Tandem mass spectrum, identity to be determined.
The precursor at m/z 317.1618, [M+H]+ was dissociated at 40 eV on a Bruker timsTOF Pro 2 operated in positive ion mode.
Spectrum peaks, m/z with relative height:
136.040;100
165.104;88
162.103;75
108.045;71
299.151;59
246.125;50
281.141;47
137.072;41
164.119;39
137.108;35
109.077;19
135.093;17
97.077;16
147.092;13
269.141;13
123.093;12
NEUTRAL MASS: 316.1535
PRECURSOR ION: C16H21N4O3+
FORMULA: C16H20N4O3
GROUPS: amide; phenol; pyridine; imidazole
SMILES: CCn1ccnc1C1OCCC1NC(=O)c1cc(C)nc(O)c1
